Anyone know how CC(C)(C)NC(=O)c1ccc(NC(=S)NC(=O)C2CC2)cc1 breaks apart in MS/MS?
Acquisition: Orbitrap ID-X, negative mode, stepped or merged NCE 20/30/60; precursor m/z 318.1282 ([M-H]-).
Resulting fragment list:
abundant (over 30%):
57.9751 [CNS-], 109.0400, 233.0752 [C12H13N2OS-], 284.1402
less abundant (5 to 30%):
41.9979 [CNO-], 84.0449 [C4H6NO-], 92.0498 [C6H6N-], 134.0061, 216.1138, 259.1450, 318.1290 [C16H20N3O2S-]
low abundance (up to 5%):
117.0449, 191.1183 [C11H15N2O-]
